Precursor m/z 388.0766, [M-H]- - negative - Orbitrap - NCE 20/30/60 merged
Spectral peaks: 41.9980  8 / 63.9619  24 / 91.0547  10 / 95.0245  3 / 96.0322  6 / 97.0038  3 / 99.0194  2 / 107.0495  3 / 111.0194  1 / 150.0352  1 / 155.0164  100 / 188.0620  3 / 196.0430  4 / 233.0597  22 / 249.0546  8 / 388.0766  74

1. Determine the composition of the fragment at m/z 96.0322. C4H4N2O-
2. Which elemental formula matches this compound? C18H16FN3O4S
3. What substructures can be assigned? amide; benzene ring; imidazole; aryl fluoride
4. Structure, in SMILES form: Cc1ccc(S(=O)(=O)n2ccn(CC(=O)Nc3cccc(F)c3)c2=O)cc1
